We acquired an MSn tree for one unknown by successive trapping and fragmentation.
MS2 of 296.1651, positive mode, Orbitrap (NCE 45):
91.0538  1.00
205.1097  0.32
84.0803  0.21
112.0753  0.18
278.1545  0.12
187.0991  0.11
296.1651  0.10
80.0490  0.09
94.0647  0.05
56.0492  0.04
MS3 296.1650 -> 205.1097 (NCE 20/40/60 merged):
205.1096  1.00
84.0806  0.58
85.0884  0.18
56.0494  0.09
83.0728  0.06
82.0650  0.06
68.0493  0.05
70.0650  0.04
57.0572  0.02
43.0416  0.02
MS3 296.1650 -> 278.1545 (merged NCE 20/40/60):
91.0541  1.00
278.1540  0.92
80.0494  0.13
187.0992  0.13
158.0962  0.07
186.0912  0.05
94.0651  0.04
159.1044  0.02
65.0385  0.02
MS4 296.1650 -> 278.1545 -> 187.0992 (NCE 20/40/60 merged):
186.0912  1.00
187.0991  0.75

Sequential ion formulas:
C19H22NO2+ -(C7H7)-> C12H15NO2+
C19H22NO2+ -(H2O)-> C19H20NO+ -(C7H7)-> C12H13NO+
Q: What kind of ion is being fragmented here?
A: [M+H]+
Q: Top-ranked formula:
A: C19H21NO2
Q: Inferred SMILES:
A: O=C(c1ccc(OCc2ccccc2)cc1)C1CCNCC1
